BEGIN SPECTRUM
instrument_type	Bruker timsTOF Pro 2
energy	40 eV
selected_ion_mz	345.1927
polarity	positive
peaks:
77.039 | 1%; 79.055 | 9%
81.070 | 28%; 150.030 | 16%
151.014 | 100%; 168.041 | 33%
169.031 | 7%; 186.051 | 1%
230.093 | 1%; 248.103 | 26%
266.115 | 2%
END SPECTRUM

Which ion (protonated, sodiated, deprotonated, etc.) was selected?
[M+H]+
Deduce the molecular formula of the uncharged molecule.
C18H24N4O3
Output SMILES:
Cn1nc(C(=O)NC2CC=CCC2)c(O)c1C(=O)NC1CC=CCC1
